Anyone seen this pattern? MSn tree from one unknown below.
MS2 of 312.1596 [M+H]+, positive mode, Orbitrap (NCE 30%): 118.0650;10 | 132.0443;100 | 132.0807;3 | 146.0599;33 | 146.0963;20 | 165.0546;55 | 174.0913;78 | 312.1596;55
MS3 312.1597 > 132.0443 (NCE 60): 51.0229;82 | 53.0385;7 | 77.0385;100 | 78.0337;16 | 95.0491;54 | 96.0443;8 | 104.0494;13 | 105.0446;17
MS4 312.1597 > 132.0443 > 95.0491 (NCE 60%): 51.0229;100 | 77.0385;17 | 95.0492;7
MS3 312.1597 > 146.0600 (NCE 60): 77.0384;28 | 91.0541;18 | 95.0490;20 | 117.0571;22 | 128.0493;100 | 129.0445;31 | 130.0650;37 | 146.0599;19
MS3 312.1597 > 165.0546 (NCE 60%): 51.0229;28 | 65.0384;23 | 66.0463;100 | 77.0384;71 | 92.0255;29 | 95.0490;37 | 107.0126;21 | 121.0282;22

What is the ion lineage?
C19H22NO3+ -(C11H16O2)-> C8H6NO+
C19H22NO3+ -(C10H14O2)-> C9H8NO+
C19H22NO3+ -(C10H13N)-> C9H9O3+
Formula	C19H21NO3
Smiles	c1(C(=O)N2CCCCc3ccccc32)ccc(OC)c(OC)c1
